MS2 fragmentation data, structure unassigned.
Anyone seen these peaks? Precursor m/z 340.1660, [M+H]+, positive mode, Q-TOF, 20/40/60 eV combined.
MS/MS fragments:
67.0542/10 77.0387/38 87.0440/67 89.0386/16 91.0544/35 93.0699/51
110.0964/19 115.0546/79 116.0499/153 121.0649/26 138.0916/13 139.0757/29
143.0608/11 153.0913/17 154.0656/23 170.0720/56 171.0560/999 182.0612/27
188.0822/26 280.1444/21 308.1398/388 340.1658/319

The [M+H]+ assignment implies a neutral mass of 340.1660 - 1.0073 = 339.1587 Da.
Note: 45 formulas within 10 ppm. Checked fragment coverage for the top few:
C10H23FN7O3P +0.9 ppm, 85%
C19H21N3O3 +1.3 ppm, 98%
C9H19F2N9O3 +2.5 ppm, 87%
C13H22N7O2P +4.3 ppm, 98%
C12H18FN9O2 +5.8 ppm, 98%
Equal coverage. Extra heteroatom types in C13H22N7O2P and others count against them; C19H21N3O3 stands (+1.3 ppm, RDBE 11).
Explaining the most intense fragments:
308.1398 C18H18N3O2+, loss of methanol (CH4O)
171.0560 C10H7N2O+, loss of C9H15NO2
170.0720 C10H8N3+, loss of C9H14O3
116.0499 C8H6N+, loss of C11H16N2O3
93.0699 C7H9+, loss of C12H13N3O3
91.0544 C7H7+, loss of C12H15N3O3
87.0440 C4H7O2+, loss of C15H15N3O
77.0387 C6H5+, loss of C13H17N3O3; phenyl
Formula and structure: C19H21N3O3; C1C2CC(CC2NC(=O)c2cc(-c3ccccc3)[nH]n2)C1C(=O)OC
